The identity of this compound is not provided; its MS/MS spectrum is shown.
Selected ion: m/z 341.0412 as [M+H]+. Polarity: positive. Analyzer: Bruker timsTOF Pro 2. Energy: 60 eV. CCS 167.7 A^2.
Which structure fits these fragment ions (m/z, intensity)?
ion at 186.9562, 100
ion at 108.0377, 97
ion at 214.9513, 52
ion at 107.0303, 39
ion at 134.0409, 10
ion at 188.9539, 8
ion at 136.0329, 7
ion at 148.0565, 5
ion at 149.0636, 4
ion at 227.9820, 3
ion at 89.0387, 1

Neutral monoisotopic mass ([M+H]+): 341.0412 - 1.0073 = 340.0339 Da
Elemental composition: C13H14BrFN4O, +1.2 ppm, RDBE 8.
Formulas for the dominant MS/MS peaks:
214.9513 C8H5BrFO+, loss of C5H10N4
186.9562 C7H5BrF+, loss of C6H10N4O
149.0636 C9H8FN+, loss of C4H7BrN3O
148.0565 C9H7FN+, loss of C4H8BrN3O
134.0409 C8H5FN+, loss of C5H10BrN3O
108.0377 C7H5F+, loss of C6H10BrN4O
107.0303 C7H4F+, loss of C6H11BrN4O
Identified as 3-bromo-6-fluoro-N,2-dimethyl-N-[(1-methyl-1H-1,2,3-triazol-4-yl)methyl]benzamide (C13H14BrFN4O); SMILES: Cc1c(Br)ccc(F)c1C(=O)N(C)Cc1cn(C)nn1
